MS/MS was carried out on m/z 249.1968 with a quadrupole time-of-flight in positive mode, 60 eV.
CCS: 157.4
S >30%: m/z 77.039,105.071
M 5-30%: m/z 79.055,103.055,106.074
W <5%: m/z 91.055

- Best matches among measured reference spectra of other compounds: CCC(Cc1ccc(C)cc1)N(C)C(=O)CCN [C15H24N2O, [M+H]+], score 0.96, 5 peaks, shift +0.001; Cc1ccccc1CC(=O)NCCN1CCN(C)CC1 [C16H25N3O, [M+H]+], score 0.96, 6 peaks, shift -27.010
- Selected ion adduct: [M+H]+
- Neutral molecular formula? C15H24N2O
- What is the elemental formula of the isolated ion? C15H25N2O+
- Anything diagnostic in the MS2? 91.055 = benzyl/tropylium; 77.039 = phenyl
- Best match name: 4-amino-N-methyl-N-[1-(4-methylphenyl)propan-2-yl]butanamide
- Best-matching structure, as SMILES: Cc1ccc(CC(C)N(C)C(=O)CCCN)cc1
